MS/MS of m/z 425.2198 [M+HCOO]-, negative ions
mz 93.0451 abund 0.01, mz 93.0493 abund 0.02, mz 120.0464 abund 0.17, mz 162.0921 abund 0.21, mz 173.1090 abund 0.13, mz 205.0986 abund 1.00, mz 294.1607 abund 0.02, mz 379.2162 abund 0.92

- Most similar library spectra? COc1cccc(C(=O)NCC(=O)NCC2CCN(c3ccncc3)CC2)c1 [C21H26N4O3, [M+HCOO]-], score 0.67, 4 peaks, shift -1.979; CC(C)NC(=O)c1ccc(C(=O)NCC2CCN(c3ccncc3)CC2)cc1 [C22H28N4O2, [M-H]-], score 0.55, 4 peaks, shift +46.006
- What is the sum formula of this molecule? C22H28N4O2
- Formula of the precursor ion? C23H29N4O4-
- Major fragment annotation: 379.2162 C22H27N4O2-, 205.0986 C11H13N2O2-, 173.1090 C11H13N2-, 162.0921 C10H12NO-, 120.0464 C7H6NO-
- What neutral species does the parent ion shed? CH2O2 (formic acid from the adduct) to 379.2162
- Give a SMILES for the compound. O=C(NCCC)c1cccc(C(=O)NCC2CCN(c3ccncc3)CC2)c1
- Name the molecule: N1-propyl-N3-{[1-(pyridin-4-yl)piperidin-4-yl]methyl}benzene-1,3-dicarboxamide
- Which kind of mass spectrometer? Bruker timsTOF Pro 2
- Which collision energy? 40 eV
- CCS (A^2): 212.5
